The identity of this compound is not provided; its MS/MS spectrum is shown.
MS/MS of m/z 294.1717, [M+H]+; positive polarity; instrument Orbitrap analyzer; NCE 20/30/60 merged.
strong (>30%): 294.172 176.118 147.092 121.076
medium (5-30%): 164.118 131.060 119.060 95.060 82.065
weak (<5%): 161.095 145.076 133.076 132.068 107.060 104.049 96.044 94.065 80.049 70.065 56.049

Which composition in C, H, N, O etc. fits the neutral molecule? C17H19N5. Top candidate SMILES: c1ccc(N2CCN(Cc3nc4ccccc4[nH]3)CC2)nc1.
